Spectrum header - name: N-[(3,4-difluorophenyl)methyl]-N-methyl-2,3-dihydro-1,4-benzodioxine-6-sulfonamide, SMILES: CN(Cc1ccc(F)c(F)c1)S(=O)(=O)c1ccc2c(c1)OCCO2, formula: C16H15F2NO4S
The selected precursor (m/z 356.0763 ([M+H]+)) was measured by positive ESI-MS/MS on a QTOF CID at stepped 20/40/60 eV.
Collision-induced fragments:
| m/z | rel. int. | ion |
|---|---|---|
| 101.020 | 3 |  |
| 107.030 | 2 | C7H4F+ |
| 127.036 | 100 | C7H5F2+ |
| 262.081 | 11 |  |
CCS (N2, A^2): 175.3
